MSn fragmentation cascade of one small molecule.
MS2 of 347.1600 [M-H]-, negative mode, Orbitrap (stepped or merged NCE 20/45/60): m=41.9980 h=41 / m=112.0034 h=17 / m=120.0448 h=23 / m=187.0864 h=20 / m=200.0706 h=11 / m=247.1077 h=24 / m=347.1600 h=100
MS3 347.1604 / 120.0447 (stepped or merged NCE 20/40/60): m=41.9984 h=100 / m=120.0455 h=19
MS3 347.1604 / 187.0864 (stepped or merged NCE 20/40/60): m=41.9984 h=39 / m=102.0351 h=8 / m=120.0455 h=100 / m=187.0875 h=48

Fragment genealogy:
C18H23N2O5-, minus C11H17NO4 gives C7H6NO-
C18H23N2O5-, minus C7H12O4 gives C11H11N2O-
Which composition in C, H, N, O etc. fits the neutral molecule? C18H24N2O5. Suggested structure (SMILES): COC(=O)C1CC(NC(=O)c2ccccc2)CN1C(=O)OC(C)(C)C.
